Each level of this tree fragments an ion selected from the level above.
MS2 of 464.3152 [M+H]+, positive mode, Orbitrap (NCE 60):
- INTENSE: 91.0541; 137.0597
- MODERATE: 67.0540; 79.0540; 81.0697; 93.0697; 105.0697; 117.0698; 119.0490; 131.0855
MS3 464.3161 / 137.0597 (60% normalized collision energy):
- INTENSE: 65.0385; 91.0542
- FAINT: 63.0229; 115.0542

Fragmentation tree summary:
C30H42NO3+, minus C22H33NO gives C8H9O2+
- From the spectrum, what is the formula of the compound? C30H41NO3
- Connectivity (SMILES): CCC=CCC=CCC=CCC=CCC=CCC=CCCC(=O)NCCc1ccc(O)c(O)c1
- Name: dopamine-C22:6
